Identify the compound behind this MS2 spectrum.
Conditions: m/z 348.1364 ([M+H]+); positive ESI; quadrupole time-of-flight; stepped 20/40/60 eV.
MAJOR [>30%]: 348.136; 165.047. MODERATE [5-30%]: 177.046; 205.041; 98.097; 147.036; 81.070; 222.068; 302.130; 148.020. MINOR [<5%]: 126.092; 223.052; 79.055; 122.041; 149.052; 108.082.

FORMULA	C17H18FN3O4
GROUPS	carboxylic acid, amide, benzene ring, pyrimidine, aryl fluoride
SMILES	O=C(Cn1cnc2ccc(F)cc2c1=O)NC1(C(=O)O)CCCCC1
